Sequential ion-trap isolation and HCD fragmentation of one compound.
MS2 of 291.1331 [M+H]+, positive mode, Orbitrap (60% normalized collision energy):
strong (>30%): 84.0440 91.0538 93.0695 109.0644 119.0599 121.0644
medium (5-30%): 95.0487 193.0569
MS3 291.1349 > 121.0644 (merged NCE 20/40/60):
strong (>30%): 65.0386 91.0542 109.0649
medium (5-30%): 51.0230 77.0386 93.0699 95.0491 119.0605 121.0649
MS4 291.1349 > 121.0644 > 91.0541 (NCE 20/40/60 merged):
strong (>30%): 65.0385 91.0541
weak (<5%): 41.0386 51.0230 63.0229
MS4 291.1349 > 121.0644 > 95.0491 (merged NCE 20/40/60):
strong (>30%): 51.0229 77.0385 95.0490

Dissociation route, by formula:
C15H19N2O4+ -(C7H10N2O3)-> C8H9O+ -(CH2O)-> C7H7+
C15H19N2O4+ -(C7H10N2O3)-> C8H9O+ -(C2H2)-> C6H7O+
Question: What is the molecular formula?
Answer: C15H18N2O4
Question: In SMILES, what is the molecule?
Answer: Cc1ccc(OCCC(=O)NC2CCC(=O)NC2=O)cc1
